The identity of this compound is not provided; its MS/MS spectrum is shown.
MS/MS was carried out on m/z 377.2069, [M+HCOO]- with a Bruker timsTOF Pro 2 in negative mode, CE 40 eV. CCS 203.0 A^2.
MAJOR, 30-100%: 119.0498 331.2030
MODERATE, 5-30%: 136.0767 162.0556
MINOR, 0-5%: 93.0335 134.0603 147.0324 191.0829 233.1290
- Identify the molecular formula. C19H28N2O3
- Annotated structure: CC(NC(=O)N1CC2(CCOCC2)C1C(C)C)c1cccc(O)c1
